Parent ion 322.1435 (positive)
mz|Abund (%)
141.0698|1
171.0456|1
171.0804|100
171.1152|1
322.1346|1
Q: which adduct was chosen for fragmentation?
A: [M+H]+
Q: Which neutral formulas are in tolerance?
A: C20H19NO3 (-0.8 ppm), C12H23N3O5S (+1.2 ppm), C15H19F4NO2 (+3.2 ppm), C13H25ClN3O2P (-3.3 ppm); 21 CHNOPSFCl formulas within 5 ppm
Q: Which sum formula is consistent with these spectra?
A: C20H19NO3
Q: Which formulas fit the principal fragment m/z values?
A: 171.0804 C12H11O+
Q: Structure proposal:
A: COc1ccc2ccccc2c1CNCc1ccc2c(c1)OCO2
Q: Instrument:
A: Orbitrap ID-X
Q: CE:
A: NCE 20
